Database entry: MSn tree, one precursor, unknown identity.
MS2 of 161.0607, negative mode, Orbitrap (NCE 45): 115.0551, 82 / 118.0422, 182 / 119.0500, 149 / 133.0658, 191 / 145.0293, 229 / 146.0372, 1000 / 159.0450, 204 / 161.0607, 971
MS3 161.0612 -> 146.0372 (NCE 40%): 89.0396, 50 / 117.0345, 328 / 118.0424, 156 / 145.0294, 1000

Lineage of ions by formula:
C10H9O2- -(CH3)-> C9H6O2-
Q: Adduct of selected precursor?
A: [M-H]-
Q: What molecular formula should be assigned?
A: C10H10O2
Q: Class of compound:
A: Tetralins
Q: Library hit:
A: 5-Hydroxy-1-tetralone
Q: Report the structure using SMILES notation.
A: O=C1CCCc2c(O)cccc21
